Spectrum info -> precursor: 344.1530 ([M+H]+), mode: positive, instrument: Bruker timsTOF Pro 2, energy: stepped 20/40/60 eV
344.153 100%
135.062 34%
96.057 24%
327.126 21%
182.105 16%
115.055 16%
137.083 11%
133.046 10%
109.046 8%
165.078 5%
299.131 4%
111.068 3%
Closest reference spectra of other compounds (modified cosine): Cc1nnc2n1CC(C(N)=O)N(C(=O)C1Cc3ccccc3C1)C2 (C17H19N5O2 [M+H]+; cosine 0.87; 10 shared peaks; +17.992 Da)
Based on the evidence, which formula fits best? C17H18FN5O2
Annotation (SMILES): Cc1nnc2n1CC(C(N)=O)N(C(=O)CC=Cc1ccc(F)cc1)C2
